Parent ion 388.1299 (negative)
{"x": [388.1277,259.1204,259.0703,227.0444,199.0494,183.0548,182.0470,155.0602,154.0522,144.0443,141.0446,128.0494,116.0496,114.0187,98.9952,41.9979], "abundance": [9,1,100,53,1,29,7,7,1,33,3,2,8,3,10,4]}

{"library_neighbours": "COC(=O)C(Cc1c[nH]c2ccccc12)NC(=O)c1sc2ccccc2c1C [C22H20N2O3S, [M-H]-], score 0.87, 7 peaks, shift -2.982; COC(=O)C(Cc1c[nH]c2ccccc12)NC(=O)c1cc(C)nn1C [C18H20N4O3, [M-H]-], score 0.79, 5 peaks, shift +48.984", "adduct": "[M-H]-", "candidate_formulas": "C14H29ClFN3O2S2 (-0.5 ppm), C22H19N3O4 (-1.0 ppm), C17H19F4N3O3 (+2.4 ppm), C15H25ClN5O3P (-3.0 ppm); 58 CHNOPSFCl formulas within 5 ppm", "formula": "C22H19N3O4", "groups": "ester, amide, methoxy, benzene ring, pyridine, indole", "smiles": "COC(=O)C(Cc1c[nH]c2ccccc12)NC(=O)c1cc(=O)[nH]c2ccccc12", "instrument": "Orbitrap ID-X", "collision_energy": "NCE 15/20/60 merged"}
